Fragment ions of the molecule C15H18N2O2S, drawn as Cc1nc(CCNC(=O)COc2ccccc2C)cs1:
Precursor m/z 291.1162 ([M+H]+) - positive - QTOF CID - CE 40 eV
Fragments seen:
155.064 [43]
141.049 [67]
126.038 [1000]
125.030 [526]
124.022 [64]
121.066 [182]
114.038 [177]
113.031 [68]
93.071 [58]
91.055 [460]
85.012 [553]
84.004 [174]
